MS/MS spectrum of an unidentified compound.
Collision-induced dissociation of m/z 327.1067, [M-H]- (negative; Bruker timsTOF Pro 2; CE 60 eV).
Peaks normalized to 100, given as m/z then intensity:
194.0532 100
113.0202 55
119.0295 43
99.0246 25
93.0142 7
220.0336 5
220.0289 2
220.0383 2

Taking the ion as [M-H]-, the neutral mass is 327.1067 + 1.0073 = 328.1140 Da.
Elemental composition C17H14F2N4O (+1.2 ppm, RDBE 12), picked from 64 formulas within 10 ppm.
Key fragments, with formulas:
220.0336 C10H4F2N3O-, loss of C7H9N
194.0532 C9H6F2N3-, loss of C8H7NO
113.0202 C6H3F2-, loss of C11H10N4O
93.0142 C6H2F-, loss of C11H11FN4O
The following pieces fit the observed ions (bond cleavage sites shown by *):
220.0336 *C(=O)Nc1cc(-c2cccc(F)c2F)n[nH]1
194.0532 *Nc1cc(-c2cccc(F)c2F)n[nH]1
113.0202 *c1cccc(F)c1F
Answer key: N-[3-(2,3-difluorophenyl)-1H-pyrazol-5-yl]-3-(pyridin-2-yl)propanamide (C17H14F2N4O); SMILES O=C(CCc1ccccn1)Nc1cc(-c2cccc(F)c2F)n[nH]1
